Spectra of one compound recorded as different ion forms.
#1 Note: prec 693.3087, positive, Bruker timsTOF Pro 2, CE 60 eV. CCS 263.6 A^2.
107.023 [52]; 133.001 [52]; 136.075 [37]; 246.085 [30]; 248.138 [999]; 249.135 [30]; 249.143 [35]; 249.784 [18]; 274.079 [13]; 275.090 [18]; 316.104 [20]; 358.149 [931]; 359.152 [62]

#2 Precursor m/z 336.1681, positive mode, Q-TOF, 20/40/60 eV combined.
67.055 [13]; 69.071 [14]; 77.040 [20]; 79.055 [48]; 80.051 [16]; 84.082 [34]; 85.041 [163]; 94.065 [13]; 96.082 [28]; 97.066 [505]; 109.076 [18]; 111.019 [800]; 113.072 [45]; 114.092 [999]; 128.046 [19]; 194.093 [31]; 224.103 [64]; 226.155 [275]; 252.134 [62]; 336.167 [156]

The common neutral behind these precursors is 335.1597 from 693.3087 as [2M+Na]+, 335.1608 from 336.1681 as [M+H]+.
Neutral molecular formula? C15H21N5O4
Annotated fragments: from the [M+H]+ precursor, 226.155 C11H20N3O2+; 114.092 C6H12NO+; 111.019 C4H3N2O2+; 97.066 C6H9O+; 85.041 C3H5N2O+
In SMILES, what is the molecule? CC(C)c1noc(C(NC(=O)Nc2ccon2)C2CCOCC2)n1
